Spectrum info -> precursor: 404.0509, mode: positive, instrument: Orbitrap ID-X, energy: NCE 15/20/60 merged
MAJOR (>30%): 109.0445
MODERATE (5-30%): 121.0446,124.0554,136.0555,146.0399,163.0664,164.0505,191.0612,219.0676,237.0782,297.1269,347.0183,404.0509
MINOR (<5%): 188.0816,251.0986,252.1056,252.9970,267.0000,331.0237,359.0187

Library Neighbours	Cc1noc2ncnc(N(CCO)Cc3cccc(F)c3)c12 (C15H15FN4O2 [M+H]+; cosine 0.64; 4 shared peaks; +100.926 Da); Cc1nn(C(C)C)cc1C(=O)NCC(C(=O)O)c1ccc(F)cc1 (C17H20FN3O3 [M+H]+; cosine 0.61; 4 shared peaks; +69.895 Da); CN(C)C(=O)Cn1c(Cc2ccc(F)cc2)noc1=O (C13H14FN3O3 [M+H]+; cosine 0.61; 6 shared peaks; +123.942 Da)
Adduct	[M+H]+
Neutral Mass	403.0444
Formula	C17H15BrFN5O
Fragments	219.0676 C10H8FN4O+; 109.0445 C7H6F+
Smiles	Cc1ccc(NC(=O)c2nnn(Cc3ccc(F)cc3)c2N)c(Br)c1
